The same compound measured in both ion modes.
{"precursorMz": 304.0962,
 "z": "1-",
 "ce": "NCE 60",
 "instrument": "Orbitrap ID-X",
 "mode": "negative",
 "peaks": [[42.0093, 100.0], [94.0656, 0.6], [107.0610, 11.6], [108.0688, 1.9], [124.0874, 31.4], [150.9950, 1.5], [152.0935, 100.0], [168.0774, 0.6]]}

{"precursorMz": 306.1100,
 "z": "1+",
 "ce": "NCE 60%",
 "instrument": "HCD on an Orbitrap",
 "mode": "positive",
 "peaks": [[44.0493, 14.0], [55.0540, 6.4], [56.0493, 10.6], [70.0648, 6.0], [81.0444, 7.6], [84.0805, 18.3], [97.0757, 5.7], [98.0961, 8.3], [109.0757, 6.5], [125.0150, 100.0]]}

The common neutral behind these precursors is 305.1035 from 304.0962 as [M-H]-; 305.1027 from 306.1100 as [M+H]+.
- Chemical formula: C14H16ClN5O
- Write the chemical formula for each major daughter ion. from the [M-H]- precursor, 152.0935 C6H10N5-, 124.0874 C6H10N3-
- What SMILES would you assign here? O=C(Cc1cccc(Cl)c1)N1CCCC(c2nn[nH]n2)C1
